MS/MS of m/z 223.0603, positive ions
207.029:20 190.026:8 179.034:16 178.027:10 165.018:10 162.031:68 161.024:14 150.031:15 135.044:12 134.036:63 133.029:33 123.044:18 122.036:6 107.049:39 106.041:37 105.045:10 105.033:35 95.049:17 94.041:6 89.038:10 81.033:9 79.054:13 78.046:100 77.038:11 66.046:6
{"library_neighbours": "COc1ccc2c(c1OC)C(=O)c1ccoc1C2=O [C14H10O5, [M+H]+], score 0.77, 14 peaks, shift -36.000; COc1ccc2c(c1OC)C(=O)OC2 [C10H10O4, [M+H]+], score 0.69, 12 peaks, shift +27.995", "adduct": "[M+H]+", "neutral_mass": "222.0528", "formula": "C11H10O5", "fragments": "207.029 C10H7O5+, 179.034 C9H7O4+, 162.031 C9H6O3+, 161.024 C9H5O3+, 150.031 C8H6O3+, 135.044 C8H7O2+, 134.036 C8H6O2+, 133.029 C8H5O2+", "np_class": "Shikimates and Phenylpropanoids > Coumarins > Simple coumarins", "smiles": "COc1cc2ccc(=O)oc2c(O)c1OC", "name": "Fraxidin", "reported_from": "Saposhnikovia divaricata, Salsola laricifolia, Fraxinus ornus and others", "instrument": "Orbitrap ID-X", "collision_energy": "60% (normalized)"}
